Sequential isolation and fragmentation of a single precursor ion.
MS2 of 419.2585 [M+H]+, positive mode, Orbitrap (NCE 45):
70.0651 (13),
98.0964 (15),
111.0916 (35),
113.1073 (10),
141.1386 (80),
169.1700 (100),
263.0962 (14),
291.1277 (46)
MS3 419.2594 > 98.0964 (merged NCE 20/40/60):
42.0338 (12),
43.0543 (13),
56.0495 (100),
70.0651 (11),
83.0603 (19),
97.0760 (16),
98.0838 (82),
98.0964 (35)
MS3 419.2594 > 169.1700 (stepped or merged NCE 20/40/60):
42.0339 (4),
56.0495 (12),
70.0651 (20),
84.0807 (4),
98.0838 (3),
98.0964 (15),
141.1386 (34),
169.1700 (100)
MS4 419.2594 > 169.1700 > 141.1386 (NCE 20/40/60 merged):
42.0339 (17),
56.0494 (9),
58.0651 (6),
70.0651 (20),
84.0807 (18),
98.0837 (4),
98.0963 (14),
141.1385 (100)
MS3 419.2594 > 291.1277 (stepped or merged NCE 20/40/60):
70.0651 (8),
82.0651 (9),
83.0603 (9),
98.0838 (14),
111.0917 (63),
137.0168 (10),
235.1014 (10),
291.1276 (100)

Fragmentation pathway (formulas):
C21H35N6OS+ -(C15H23N5OS)-> C6H12N+
C21H35N6OS+ -(C11H14N4OS)-> C10H21N2+ -(C2H4)-> C8H17N2+
C21H35N6OS+ -(C7H16N2)-> C14H19N4OS+
{"formula": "C21H34N6OS", "smiles": "CC(C)N1CCN(CCCN2CCN(Cc3nc(-c4cccs4)no3)CC2)CC1"}
